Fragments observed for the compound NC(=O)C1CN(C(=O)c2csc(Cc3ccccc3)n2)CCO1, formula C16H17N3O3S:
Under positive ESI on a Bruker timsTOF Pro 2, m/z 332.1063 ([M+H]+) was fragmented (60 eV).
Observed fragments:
**30-100%** 91.055, 134.019
**5-30%** 123.027, 130.066, 136.015, 147.027, 173.030, 174.037, 202.032
**0-5%** 103.055
CCS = 172.9
